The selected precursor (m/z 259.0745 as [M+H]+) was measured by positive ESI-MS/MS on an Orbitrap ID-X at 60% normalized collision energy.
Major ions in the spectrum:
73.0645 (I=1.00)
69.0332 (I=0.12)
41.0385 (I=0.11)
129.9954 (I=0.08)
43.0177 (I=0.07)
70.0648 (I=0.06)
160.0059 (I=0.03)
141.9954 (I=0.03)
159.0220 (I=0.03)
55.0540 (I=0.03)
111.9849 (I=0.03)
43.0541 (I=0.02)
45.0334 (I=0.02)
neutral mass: 258.0674
precursor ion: C10H15N2O4S+
fragments: 73.0645 C4H9O+; 69.0332 C4H5O+; 41.0385 C3H5+
formula: C10H14N2O4S
rdbe: 5
groups: carboxylic acid; amide; methoxy; thiazole
smiles: COC(C)(C)C(=O)NCc1nc(C(=O)O)cs1
